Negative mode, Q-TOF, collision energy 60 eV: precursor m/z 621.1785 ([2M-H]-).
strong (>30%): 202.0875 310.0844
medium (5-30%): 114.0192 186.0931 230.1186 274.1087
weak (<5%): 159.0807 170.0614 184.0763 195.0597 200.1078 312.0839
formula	C15H18ClNO4
precursor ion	C30H35Cl2N2O8-
fragments	310.0844 C15H17ClNO4-; 274.1087 C15H16NO4-; 230.1186 C14H16NO2-; 202.0875 C12H12NO2-; 114.0192 C4H4NO3-
rdbe	7
groups	carboxylic acid, amide, benzene ring, aryl chloride
smiles	CC(NC(=O)C1(c2ccccc2Cl)CCOCC1)C(=O)O
